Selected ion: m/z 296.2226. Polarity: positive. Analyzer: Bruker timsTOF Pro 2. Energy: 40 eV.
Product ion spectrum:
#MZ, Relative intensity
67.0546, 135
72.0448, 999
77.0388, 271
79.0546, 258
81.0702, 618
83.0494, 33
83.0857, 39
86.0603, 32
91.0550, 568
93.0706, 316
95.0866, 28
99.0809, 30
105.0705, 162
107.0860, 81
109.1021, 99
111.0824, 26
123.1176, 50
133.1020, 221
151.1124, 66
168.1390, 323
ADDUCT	[M+H]+
NEUTRAL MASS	295.2147
FRAGMENTS	168.1390 C10H18NO+, 93.0706 C7H9+, 91.0550 C7H7+, 81.0702 C6H9+, 72.0448 C3H6NO+
FORMULA	C17H29NO3
RDBE	4
GROUPS	amide; alcohol
SMILES	O=C(NC1(CCO)CCOCC1)C1CC1C1CCCCC1
